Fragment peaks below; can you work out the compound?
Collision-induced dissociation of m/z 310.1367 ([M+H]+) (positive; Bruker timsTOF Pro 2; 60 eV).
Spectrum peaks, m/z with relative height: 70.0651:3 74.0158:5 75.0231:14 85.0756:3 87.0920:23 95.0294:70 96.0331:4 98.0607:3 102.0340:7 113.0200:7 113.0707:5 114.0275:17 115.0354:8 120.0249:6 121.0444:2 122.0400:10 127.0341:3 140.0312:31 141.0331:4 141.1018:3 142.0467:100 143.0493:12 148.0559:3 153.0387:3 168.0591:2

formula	C15H17F2N3O2
name	1-(2,4-difluorophenyl)-4-(piperazine-1-carbonyl)pyrrolidin-2-one
smiles	C1(=O)CC(C(=O)N2CCNCC2)CN1c1ccc(F)cc1F
